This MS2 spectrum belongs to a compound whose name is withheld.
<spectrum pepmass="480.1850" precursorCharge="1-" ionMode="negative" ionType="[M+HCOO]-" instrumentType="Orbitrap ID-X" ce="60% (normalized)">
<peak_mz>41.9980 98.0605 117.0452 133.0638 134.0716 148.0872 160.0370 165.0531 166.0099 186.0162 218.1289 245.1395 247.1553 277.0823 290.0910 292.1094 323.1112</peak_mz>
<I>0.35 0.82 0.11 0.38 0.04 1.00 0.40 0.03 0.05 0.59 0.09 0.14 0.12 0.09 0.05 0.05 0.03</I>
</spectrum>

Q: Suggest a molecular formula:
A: C21H24F3N5O2
Q: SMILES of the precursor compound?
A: Cn1c(CNC(=O)C2CCC2)nc2c1CN(C(=O)Nc1ccc(C(F)(F)F)cc1)CC2
